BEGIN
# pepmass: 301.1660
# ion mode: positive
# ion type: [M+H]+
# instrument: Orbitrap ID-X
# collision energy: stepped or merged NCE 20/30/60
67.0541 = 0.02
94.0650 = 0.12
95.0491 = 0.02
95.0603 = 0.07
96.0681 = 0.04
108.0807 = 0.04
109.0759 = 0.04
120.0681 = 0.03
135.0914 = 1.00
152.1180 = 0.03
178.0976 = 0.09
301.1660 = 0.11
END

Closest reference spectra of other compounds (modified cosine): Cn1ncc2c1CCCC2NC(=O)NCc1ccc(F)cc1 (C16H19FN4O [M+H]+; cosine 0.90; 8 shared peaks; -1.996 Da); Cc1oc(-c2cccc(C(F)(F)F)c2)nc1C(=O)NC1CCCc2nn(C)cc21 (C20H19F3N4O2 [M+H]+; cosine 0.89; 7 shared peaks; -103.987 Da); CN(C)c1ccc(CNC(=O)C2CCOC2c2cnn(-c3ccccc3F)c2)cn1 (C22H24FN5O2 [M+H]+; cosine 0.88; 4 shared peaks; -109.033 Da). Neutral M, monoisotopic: 300.1586. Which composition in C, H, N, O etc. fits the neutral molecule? C16H20N4O2. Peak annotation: 178.0976 C9H12N3O+; 135.0914 C8H11N2+; 94.0650 C6H8N+. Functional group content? methoxy, urea, benzene ring, pyrazole. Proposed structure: COc1cccc(NC(=O)NC2CCCc3nn(C)cc32)c1.
